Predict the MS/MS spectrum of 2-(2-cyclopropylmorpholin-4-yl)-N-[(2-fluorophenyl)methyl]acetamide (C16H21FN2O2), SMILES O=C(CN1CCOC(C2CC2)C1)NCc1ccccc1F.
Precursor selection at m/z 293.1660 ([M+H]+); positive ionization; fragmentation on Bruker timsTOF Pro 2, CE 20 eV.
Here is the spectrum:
MZ=72.0444|INT=6;MZ=109.0451|INT=15;MZ=138.0719|INT=20;MZ=140.1075|INT=38;MZ=209.1093|INT=63;MZ=237.1041|INT=6;MZ=293.1666|INT=100
